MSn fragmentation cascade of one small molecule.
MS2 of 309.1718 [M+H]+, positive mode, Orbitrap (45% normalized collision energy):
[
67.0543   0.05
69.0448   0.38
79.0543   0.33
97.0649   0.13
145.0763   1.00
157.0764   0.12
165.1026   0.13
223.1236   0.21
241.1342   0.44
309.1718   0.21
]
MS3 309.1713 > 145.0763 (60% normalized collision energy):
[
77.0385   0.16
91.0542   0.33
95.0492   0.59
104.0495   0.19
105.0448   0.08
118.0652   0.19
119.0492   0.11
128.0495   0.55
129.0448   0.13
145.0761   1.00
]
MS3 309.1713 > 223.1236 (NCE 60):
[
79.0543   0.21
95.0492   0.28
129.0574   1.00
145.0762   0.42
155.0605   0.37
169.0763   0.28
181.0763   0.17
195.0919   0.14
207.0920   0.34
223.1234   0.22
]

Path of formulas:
C18H21N4O+ -(C9H12N2O)-> C9H9N2+
C18H21N4O+ -(C3H6N2O)-> C15H15N2+
Formula	C18H20N4O
Smiles	OC1CC(Cn2cccn2)CC1Nc1ccnc2ccccc12
Name	rac-(1R,2R)-4-[(1H-pyrazol-1-yl)methyl]-2-[(quinolin-4-yl)amino]cyclopentan-1-ol
